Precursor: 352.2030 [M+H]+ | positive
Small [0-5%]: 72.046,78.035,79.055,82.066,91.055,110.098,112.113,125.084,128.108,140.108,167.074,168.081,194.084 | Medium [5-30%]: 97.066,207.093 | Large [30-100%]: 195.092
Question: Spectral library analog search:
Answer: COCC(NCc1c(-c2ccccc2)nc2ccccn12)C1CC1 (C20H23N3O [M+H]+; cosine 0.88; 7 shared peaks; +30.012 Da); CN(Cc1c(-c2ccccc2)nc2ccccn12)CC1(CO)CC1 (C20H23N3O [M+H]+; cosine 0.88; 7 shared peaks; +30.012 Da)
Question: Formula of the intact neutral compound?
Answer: C21H25N3O2
Question: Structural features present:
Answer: alcohol, tertiary amine, benzene ring, pyridine, imidazole
Question: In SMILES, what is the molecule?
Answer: C(c1c(-c2ccccc2)nc2ccccn12)N(C)CC1(O)CCOCC1
Question: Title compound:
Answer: 4-{[methyl({2-phenylimidazo[1,2-a]pyridin-3-yl}methyl)amino]methyl}oxan-4-ol
Question: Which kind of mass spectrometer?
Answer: Bruker timsTOF Pro 2
Question: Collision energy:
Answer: 60 eV
Question: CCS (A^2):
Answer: 185.6
